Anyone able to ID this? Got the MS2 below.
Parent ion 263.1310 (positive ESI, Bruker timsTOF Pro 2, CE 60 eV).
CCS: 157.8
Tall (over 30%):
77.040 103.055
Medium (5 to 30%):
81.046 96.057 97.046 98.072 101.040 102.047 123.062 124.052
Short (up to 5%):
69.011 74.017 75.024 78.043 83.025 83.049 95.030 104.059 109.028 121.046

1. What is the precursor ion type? [M+H]+
2. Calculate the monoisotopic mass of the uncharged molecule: 262.1230
3. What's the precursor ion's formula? C13H16FN4O+
4. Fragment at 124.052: C5H6N3O+
5. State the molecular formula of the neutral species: C13H15FN4O
6. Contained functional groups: urea, benzene ring, pyrazole, aryl fluoride
7. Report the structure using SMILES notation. Cc1cc(NC(=O)NCCc2ccc(F)cc2)[nH]n1
8. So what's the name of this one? 1-[2-(4-fluorophenyl)ethyl]-3-(3-methyl-1H-pyrazol-5-yl)urea
